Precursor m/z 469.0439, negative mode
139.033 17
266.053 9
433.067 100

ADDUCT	[M+Cl]-
NEUTRAL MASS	434.0750
FORMULA	C18H19ClN6OS2
FRAGMENTS	433.067 C18H18ClN6OS2-; 266.053 C10H12N5S2-
SMILES	Cc1cc(C)nc(SCc2nnc(SCC(=O)Nc3cccc(Cl)c3)n2C)n1
INSTRUMENT	Orbitrap ID-X
COLLISION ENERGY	NCE 20
